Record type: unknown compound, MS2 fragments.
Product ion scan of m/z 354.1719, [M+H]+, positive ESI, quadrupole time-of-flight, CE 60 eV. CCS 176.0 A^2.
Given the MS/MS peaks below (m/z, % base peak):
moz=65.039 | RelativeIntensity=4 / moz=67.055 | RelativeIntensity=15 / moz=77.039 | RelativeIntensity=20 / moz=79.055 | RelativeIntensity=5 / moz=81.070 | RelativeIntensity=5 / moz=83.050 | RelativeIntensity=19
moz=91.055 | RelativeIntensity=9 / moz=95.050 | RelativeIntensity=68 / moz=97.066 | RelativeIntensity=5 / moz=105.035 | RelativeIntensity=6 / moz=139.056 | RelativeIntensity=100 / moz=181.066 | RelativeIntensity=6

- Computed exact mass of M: 353.1639
- Parent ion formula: C18H25FNO5+
- What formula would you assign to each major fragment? 181.066 C10H10FO2+, 139.056 C8H8FO+, 97.066 C6H9O+, 83.050 C5H7O+, 81.070 C6H9+, 79.055 C6H7+, 77.039 C6H5+, 67.055 C5H7+
- What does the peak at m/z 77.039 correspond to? C6H5+
- m/z 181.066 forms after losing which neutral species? C8H15NO3
- Informative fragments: 77.039 = phenyl
- Best-fit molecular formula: C18H24FNO5
- How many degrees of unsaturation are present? 7
- What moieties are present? carboxylic acid; amide; methoxy; benzene ring; aryl fluoride
- Compound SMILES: C(=O)(O)C(CNC(=O)CCc1ccc(OC)c(F)c1)C1CCOCC1
